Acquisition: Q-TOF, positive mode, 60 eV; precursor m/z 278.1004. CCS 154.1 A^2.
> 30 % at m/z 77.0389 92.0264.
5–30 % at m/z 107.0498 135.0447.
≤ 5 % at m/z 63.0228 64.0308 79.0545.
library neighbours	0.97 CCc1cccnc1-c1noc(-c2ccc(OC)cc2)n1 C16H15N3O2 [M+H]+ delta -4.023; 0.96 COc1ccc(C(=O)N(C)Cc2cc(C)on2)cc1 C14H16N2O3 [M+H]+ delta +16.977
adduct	[M+H]+
neutral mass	277.0926
candidate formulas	C12H14F3NO3 (+2.0 ppm), C18H15NS (+2.2 ppm), C10H19N3O2S2 (+4.5 ppm), C14H15NO5 (-6.9 ppm), C10H11F4N5 (-7.0 ppm); 23 CHNOPSFCl formulas within 10 ppm
formula	C12H14F3NO3
precursor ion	C12H15F3NO3+
fragments	79.0545 C6H7+, 77.0389 C6H5+, 63.0228 C5H3+
diagnostic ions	77.0389 = phenyl
smiles	COc1ccc(C(=O)N(C)CC(O)C(F)(F)F)cc1
name	4-methoxy-N-methyl-N-(3,3,3-trifluoro-2-hydroxypropyl)benzamide
